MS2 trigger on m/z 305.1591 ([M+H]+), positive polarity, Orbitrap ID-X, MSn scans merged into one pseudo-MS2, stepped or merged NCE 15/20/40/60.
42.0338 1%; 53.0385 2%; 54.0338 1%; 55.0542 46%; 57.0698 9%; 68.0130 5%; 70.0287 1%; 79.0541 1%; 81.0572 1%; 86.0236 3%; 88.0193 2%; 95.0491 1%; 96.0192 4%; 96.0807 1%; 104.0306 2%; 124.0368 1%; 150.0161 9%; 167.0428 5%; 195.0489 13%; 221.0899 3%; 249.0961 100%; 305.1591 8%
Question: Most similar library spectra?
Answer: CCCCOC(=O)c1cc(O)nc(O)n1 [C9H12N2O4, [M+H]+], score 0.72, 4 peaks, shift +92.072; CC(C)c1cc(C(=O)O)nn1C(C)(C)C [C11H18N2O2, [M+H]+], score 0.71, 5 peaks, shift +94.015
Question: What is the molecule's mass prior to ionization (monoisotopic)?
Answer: 304.1511
Question: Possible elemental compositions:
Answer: C9H21N8O2P (-2.3 ppm), C13H19F3N4O (+2.4 ppm), C11H24F3N2O2P (-3.0 ppm), C15H25FO3S (+3.2 ppm), C13H22F2N4S (-4.9 ppm); 13 CHNOPSFCl formulas within 5 ppm
Question: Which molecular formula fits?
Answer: C13H19F3N4O
Question: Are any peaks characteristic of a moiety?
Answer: 57.0698 = butyl cation
Question: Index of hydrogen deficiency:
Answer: 5
Question: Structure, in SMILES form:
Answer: CC(C)(C)n1cc(C(=O)N(CC(F)(F)F)C2CCC2)nn1
